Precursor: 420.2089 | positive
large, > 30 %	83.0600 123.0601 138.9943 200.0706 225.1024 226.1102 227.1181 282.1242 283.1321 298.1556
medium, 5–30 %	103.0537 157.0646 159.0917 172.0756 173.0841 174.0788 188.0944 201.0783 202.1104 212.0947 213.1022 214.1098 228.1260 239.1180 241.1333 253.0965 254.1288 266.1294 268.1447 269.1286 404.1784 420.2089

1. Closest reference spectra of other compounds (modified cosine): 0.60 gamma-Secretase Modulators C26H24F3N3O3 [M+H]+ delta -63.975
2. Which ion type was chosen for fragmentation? [M+H]+
3. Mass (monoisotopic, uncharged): 419.2009
4. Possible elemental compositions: C18H26FN9S (+0.1 ppm), C14H29ClF3N7O2 (-1.7 ppm), C25H26FN3O2 (+1.7 ppm), C13H30FN5O9 (-2.7 ppm), C14H35Cl2N7OS (+3.7 ppm); 56 CHNOPSFCl formulas within 5 ppm
5. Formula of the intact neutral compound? C25H26FN3O2
6. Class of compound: Imidazoles
7. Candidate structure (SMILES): COc1cc(C=C2CCCN(C(C)c3ccc(F)cc3)C2=O)ccc1-n1cnc(C)c1
8. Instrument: Orbitrap ID-X
9. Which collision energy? 60% (normalized)
